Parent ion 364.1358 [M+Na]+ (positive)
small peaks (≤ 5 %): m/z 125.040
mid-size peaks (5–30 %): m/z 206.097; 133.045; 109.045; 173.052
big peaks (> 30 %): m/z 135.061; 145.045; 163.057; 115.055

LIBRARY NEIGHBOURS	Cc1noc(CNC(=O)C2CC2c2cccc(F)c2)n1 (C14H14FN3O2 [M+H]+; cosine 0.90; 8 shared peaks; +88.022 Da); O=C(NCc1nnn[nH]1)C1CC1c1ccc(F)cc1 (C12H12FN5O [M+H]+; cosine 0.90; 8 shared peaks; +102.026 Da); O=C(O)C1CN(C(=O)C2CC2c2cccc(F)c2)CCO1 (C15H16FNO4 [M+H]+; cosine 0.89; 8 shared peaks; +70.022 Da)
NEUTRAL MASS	341.1461
FORMULA	C17H24FNO3S
FRAGMENTS	135.061 C9H8F+; 133.045 C9H6F+; 115.055 C9H7+; 109.045 C7H6F+
DIAGNOSTIC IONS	109.045 = fluorobenzyl
SMILES	CC(C)(C)N(CCS(C)(=O)=O)C(=O)C1CC1c1ccccc1F
INSTRUMENT	Bruker timsTOF Pro 2
COLLISION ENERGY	60 eV
CCS	179.1
